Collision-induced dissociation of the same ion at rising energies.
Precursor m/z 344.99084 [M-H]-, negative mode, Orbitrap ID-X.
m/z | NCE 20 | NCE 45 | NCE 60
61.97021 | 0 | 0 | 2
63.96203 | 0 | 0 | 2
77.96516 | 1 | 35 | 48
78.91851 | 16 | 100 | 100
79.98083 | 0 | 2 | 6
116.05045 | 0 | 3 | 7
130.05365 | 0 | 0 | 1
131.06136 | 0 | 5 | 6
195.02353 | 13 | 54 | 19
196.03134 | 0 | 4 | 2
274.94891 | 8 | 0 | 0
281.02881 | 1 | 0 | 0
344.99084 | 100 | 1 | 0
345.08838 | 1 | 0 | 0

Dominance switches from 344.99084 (C12H14BrN2O3S-) to 78.91851 (Br-) across the collision energy range.
fragments: 195.02353 C8H7N2O2S-; 78.91851 Br-; 77.96516 NO2S-
formula: C12H15BrN2O3S
smiles: CC(C)C(=O)N1CCc2cc(Br)c(S(N)(=O)=O)cc21
